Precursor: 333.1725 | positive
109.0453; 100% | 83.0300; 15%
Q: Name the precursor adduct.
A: [M+H]+
Q: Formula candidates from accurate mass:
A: C18H25N2O2P (-0.4 ppm), C17H21FN4O2 (+1.1 ppm), C16H26ClFN2O2 (-4.4 ppm), C12H24N6O3S (+6.5 ppm); 41 CHNOPSFCl formulas within 10 ppm
Q: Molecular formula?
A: C17H21FN4O2
Q: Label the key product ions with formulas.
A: 109.0453 C7H6F+
Q: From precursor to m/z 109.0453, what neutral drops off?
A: C10H16N4O2
Q: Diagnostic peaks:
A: 109.0453 = fluorobenzyl
Q: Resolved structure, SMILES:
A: Cc1c(NC(=O)C2CCCOC2C)nnn1Cc1ccccc1F
Q: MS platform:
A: Bruker timsTOF Pro 2
Q: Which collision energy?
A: 60 eV
Q: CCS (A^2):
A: 178.2
